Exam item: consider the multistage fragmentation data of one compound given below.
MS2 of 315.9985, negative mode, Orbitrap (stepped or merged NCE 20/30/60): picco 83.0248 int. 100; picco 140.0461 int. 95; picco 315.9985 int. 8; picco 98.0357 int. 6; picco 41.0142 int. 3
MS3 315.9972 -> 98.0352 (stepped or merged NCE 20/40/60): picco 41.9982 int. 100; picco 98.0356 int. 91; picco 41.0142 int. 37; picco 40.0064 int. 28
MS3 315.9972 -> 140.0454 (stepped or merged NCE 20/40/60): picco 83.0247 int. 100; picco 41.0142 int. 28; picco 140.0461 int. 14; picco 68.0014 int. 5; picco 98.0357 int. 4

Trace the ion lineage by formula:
C11H11ClN3O2S2- -(C8H7ClOS2)-> C3H4N3O-
ADDUCT	[M-H]-
FORMULA	C11H12ClN3O2S2
SMILES	CC(=O)NC1=NN(C(C)=O)C(C)(c2ccc(Cl)s2)S1
